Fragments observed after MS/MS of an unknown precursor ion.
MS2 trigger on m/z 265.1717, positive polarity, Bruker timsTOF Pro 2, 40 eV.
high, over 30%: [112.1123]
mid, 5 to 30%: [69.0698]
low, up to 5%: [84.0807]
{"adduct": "[M+H]+", "formula": "C15H21FN2O", "groups": "amide, tertiary amine, benzene ring, piperidine, aryl fluoride", "smiles": "Cc1ccc(F)cc1NC(=O)CN1CCCC(C)C1"}
